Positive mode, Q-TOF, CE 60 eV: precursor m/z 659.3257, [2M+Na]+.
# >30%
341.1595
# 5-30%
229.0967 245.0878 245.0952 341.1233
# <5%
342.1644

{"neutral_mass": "318.1692", "formula": "C16H22N4O3", "fragments": "341.1595 C16H22N4NaO3+", "rdbe": "8", "smiles": "CCn1ccnc1C1OCCCC1C(=O)NCc1ncoc1C"}
